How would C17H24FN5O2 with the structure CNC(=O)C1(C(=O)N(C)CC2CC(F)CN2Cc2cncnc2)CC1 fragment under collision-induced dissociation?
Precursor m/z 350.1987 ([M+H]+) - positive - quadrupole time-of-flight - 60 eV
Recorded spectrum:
66.0342 <20> <C4H4N+>
69.0340 <10> <C4H5O+>
80.0497 <10> <C5H6N+>
93.0451 <100> <C5H5N2+>
95.0609 <4> <C5H7N2+>
97.0289 <3> <C5H5O2+>
126.0553 <13> <C6H8NO2+>
194.1091 <7> <C10H13FN3+>
